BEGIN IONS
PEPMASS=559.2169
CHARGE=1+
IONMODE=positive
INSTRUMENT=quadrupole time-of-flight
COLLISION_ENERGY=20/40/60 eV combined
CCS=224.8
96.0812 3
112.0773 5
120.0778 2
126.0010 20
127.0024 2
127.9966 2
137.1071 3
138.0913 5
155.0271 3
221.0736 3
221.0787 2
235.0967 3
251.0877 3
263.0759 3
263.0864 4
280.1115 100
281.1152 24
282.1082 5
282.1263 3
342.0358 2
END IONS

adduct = [2M+H]+
neutral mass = 279.1041
formula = C13H17N3O2S
smiles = Cc1cc(C(=O)N2CCC3NC(=O)CCC3C2)ns1
